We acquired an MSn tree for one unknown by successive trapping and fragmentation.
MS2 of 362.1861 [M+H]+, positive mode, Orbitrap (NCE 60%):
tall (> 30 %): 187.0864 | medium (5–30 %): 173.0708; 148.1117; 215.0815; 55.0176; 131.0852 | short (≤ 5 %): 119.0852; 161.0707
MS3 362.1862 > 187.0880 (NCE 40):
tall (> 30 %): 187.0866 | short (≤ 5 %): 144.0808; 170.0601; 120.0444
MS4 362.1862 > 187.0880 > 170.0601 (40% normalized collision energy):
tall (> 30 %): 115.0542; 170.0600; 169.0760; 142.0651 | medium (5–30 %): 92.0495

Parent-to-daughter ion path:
C22H24N3O2+ -(C11H13NO)-> C11H11N2O+ -(H3N)-> C11H8NO+
Formula	C22H23N3O2
Smiles	c1ccc2c(c1)C(C)CN(C(=O)CCCc1nc3ccccc3c(=O)[nH]1)C2
